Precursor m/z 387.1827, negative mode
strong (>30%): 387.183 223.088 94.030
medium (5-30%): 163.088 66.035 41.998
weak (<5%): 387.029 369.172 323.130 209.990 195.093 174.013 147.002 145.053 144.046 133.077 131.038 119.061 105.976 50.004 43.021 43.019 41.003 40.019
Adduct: [M-H]-
Neutral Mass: 388.1899
Formula: C23H24N4O2
Fragments: 223.088 C14H11N2O-; 163.088 C9H11N2O-; 66.035 C4H4N-; 41.998 CNO-
Groups: amide, benzene ring, pyridine, morpholine
Smiles: Cc1ccc(Cc2ccccn2)cc1NC(=O)c1cncc(N2CCOCC2)c1
Instrument: Orbitrap ID-X, MSn scans merged into one pseudo-MS2
Collision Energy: NCE 20/40/45/60 merged
